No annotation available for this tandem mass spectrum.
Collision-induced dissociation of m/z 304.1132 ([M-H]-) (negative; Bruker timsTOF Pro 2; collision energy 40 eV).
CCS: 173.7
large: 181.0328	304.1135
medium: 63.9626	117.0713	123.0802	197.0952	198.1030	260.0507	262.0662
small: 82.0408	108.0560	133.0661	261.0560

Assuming [M-H]-, what neutral mass results? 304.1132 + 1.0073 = 305.1205 Da.
Mass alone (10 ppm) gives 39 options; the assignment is C15H19N3O2S, error +2.2 ppm, RDBE 8.
Assign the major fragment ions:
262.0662 C12H12N3O2S-, loss of propene (C3H6)
260.0507 C12H10N3O2S-, loss of C3H8
181.0328 C9H9O2S-, loss of C6H9N3
117.0713 C9H9-, loss of C6H9N3O2S
108.0560 C5H6N3-, loss of C10H12O2S
63.9626 O2S-, loss of C15H18N3
Structure: CC(C)n1nccc1NS(=O)(=O)c1ccc2c(c1)CCC2 (C15H19N3O2S).
